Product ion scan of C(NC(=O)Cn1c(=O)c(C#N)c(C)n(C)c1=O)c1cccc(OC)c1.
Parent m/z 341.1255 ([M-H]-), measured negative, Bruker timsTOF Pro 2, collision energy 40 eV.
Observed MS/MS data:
[65.9967,0.052]
[79.0290,1.000]
[106.0159,0.089]
[120.0325,0.079]
[121.0406,0.947]
[134.0597,0.069]
[177.0538,0.052]
[202.0491,0.126]
[204.0428,0.108]
[219.0765,0.948]
[326.1033,0.084]
[341.1263,0.104]
CCS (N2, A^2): 187.0
